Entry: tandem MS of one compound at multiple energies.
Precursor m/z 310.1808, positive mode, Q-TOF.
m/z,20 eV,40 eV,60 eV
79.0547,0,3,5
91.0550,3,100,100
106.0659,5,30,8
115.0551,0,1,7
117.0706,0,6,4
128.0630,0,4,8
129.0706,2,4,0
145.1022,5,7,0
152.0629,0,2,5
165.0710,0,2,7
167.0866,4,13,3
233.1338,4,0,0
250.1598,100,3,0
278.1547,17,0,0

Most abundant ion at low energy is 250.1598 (C18H20N+); at high energy it is 91.0550 (C7H7+).
Q: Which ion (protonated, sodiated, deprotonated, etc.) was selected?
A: [M+H]+
Q: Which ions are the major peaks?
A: 278.1547 C19H20NO+, 250.1598 C18H20N+, 106.0659 C7H8N+, 91.0550 C7H7+
Q: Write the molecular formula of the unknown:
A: C20H23NO2
Q: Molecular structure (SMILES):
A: c1cccc(C(OC)C(=O)NCC2(c3ccccc3)CCC2)c1
